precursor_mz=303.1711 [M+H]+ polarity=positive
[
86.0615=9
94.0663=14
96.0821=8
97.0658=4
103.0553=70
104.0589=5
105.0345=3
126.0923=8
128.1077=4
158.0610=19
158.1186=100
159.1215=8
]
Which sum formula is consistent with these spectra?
C17H22N2O3
Annotated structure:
COCC1CC(OC)CN1Cc1ncc(-c2ccccc2)o1
Instrument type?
Bruker timsTOF Pro 2
Energy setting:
40 eV
Collision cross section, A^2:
174.4
